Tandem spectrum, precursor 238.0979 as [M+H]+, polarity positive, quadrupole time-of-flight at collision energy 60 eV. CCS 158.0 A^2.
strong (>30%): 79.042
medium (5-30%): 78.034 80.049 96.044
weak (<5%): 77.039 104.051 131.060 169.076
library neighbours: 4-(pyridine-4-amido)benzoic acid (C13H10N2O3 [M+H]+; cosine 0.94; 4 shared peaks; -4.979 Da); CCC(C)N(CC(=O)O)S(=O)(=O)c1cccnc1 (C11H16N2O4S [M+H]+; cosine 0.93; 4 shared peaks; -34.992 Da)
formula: C14H11N3O
fragments: 80.049 C5H6N+, 79.042 C5H5N+, 78.034 C5H4N+
smiles: N#CCc1ccc(NC(=O)c2ccncc2)cc1
